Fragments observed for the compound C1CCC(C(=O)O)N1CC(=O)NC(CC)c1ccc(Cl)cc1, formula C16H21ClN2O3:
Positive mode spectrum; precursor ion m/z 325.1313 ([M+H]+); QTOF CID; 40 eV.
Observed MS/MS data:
peak_mz	Abundance
70.066	3
82.066	7
99.093	2
100.076	22
125.016	100
127.087	10
128.071	26
153.048	12
Collision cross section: 181.7
